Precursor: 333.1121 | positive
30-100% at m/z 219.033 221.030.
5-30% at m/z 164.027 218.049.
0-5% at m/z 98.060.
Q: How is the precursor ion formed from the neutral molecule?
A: [M+H]+
Q: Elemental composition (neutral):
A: C16H17ClN4O2
Q: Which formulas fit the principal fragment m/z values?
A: 219.033 C11H8ClN2O+, 218.049 C11H9ClN3+, 98.060 C5H8NO+
Q: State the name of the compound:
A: N-(3-carbamoylcyclobutyl)-2-(3-chlorophenyl)-5-methyl-1H-imidazole-4-carboxamide
Q: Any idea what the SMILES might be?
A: c1c(Cl)cccc1-c1nc(C(=O)NC2CC(C(N)=O)C2)c(C)[nH]1
Q: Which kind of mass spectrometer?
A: Bruker timsTOF Pro 2
Q: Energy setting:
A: 40 eV
Q: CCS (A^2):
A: 183.9
